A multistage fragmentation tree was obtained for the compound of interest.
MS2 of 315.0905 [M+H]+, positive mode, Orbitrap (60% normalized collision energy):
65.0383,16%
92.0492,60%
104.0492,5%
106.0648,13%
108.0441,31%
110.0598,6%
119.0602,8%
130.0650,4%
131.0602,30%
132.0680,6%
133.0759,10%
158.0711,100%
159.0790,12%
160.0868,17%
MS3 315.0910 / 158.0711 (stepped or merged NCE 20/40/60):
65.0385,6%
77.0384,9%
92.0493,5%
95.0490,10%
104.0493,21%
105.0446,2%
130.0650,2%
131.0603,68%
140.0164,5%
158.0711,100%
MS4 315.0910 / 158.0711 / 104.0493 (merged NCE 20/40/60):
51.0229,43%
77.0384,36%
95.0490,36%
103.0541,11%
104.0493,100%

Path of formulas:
C15H15N4O2S+, minus C6H7NO2S gives C9H8N3+, minus C2H2N2 gives C7H6N+
formula	C15H14N4O2S
class	Azoles / Pyrazoles
smiles	Nc1ccc(S(=O)(=O)Nc2ccnn2-c2ccccc2)cc1
name	sulfaphenazole
